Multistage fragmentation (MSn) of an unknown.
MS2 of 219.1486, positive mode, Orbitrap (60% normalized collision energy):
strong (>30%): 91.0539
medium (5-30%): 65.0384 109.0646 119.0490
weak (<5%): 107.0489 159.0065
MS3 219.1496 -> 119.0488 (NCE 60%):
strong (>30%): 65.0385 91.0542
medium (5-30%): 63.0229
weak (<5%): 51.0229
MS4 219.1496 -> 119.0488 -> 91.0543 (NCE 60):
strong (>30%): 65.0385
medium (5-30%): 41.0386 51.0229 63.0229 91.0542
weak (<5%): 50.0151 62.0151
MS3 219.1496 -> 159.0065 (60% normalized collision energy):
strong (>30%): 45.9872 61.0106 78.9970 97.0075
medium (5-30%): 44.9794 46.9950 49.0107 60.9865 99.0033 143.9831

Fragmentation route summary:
C13H19N2O+ -(C5H12N2)-> C8H7O+ -(CO)-> C7H7+
Precursor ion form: [M+H]+. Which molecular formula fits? C13H18N2O. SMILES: Cc1ccccc1C(=O)N1CCC(N)CC1. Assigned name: 1-(2-METHYLBENZOYL)PIPERIDIN-4-AMINE.
